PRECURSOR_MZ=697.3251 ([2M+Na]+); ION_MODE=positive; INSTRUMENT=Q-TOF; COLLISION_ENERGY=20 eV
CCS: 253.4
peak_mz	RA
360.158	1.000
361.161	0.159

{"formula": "C21H23NO3", "fragments": "360.158 C21H23NNaO3+"}
